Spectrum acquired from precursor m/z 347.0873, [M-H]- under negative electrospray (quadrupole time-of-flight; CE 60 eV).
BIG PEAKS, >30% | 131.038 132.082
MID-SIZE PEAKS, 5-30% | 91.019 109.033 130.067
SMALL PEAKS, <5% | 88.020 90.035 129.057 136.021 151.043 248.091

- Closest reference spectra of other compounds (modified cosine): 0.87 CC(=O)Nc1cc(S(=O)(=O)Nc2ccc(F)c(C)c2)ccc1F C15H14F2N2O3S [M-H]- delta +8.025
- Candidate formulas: C17H17FN2O3S (+0.5 ppm), C15H19F2O5P (+2.2 ppm), C12H24Cl2FN2O2P (+2.7 ppm), C13H16F3N4O2P (-4.9 ppm); 107 CHNOPSFCl formulas within 10 ppm
- What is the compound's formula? C17H17FN2O3S
- Structure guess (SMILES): N(C(C)=O)c1cc(S(=O)(=O)Nc2ccc3c(c2)CCC3)ccc1F
